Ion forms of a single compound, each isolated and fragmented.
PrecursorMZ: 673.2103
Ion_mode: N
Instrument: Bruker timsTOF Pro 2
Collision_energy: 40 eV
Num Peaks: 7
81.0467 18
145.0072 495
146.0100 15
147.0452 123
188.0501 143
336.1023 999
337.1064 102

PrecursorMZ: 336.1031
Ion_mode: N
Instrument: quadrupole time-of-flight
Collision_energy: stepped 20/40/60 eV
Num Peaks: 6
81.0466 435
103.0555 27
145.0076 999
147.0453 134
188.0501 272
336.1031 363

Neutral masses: 337.1088 from 673.2103 as [2M-H]-; 337.1104 from 336.1031 as [M-H]-.
FORMULA	C15H19N3O4S
FRAGMENTS	from the [M-H]- precursor, 188.0501 C6H10N3O2S-, 147.0453 C9H7O2-, 145.0076 C4H5N2O2S-, 81.0466 C4H5N2-
NAME	2-(N-ethyl-1-methyl-1H-pyrazole-4-sulfonamido)-3-phenylpropanoic acid
SMILES	CCN(C(Cc1ccccc1)C(=O)O)S(=O)(=O)c1cnn(C)c1
